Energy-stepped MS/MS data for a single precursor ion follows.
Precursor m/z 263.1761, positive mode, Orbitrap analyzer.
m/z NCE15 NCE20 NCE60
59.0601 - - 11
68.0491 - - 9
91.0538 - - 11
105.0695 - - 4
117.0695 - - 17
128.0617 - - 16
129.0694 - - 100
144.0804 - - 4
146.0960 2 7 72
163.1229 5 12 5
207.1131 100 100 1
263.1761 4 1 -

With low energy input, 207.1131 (C11H15N2O2+) is the prominent product ion; with high energy input, 129.0694 (C10H9+) is.
{"adduct": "[M+H]+", "fragments": "207.1131 C11H15N2O2+, 163.1229 C10H15N2+, 146.0960 C10H12N+, 129.0694 C10H9+, 128.0617 C10H8+, 117.0695 C9H9+, 91.0538 C7H7+, 59.0601 C2H7N2+", "formula": "C15H22N2O2", "smiles": "CC(C)(C)OC(=O)NC1CNCC1c1ccccc1", "name": "tert-butyl 4-phenylpyrrolidin-3-ylcarbamate"}
